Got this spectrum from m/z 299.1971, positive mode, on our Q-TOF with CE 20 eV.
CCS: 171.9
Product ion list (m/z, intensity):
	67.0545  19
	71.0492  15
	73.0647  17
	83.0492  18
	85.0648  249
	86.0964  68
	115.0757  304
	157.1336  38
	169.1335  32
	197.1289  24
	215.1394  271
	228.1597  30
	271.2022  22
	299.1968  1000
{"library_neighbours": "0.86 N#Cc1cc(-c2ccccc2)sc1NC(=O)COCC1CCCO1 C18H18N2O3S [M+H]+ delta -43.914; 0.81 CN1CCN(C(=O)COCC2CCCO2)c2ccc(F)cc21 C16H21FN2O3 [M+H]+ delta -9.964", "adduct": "[M+H]+", "formula": "C15H26N2O4", "precursor_ion": "C15H27N2O4+", "smiles": "CC1C(C)N(C(=O)COCC2CCCO2)C(C)C(=O)N1C"}
